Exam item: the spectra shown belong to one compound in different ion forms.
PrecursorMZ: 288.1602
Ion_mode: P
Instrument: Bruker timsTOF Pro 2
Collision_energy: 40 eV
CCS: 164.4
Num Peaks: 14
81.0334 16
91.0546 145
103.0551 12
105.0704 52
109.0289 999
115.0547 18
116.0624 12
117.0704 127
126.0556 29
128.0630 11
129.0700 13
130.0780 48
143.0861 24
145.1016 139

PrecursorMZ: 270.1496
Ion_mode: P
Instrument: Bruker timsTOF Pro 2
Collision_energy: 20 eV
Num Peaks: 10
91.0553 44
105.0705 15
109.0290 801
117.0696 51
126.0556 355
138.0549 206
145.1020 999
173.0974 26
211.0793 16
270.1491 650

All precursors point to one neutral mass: 287.1529 from 288.1602 as [M+H]+; 287.1529 from 270.1496 as [M+H-H2O]+.
FORMULA: C17H21NO3
FRAGMENTS: from the [M+H-H2O]+ precursor, 145.1020 C11H13+, 138.0549 C7H8NO2+, 126.0556 C6H8NO2+, 117.0696 C9H9+, 109.0290 C6H5O2+
NAME: N-(2-benzyl-3-hydroxy-2-methylpropyl)-3-methylfuran-2-carboxamide
SMILES: Cc1ccoc1C(=O)NCC(C)(CO)Cc1ccccc1
